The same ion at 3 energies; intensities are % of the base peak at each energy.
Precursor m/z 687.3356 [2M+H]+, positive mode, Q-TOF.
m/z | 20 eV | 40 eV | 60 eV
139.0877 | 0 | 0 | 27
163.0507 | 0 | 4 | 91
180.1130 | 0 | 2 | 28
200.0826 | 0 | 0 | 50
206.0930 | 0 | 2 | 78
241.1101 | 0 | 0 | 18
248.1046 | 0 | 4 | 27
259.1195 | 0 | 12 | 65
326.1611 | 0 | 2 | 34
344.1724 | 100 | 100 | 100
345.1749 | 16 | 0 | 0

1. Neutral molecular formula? C17H21N5O3
2. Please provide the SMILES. Cc1[nH]nc(C)c1C1COCCN1C(=O)c1ccc(C(=O)NC)nc1
